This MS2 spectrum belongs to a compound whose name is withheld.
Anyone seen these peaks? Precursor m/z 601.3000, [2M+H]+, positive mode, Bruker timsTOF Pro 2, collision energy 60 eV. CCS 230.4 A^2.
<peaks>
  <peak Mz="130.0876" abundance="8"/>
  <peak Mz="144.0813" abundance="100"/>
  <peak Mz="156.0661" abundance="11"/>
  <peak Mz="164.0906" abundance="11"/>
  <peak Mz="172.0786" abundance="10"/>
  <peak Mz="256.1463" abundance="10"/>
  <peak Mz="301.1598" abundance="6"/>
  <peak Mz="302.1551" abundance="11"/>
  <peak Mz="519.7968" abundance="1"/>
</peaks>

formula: C17H20N2O3
smiles: Cc1cccc2c(CC(=O)N3CCCC(C(=O)O)C3)c[nH]c12
